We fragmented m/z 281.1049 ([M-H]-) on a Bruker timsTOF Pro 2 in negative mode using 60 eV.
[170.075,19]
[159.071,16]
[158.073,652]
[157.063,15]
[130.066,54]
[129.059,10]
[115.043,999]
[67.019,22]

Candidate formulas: C10H17F3N4S (-1.5 ppm), C9H20Cl2N6 (-1.7 ppm), C15H14N4O2 (+1.8 ppm), C11H22O6S (-5.4 ppm), C8H19FN6S2 (+8.9 ppm); 25 CHNOPSFCl formulas within 10 ppm
Give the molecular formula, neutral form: C15H14N4O2
Structure, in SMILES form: O=C(NCCc1nc(-c2ccccc2)n[nH]1)c1ccco1
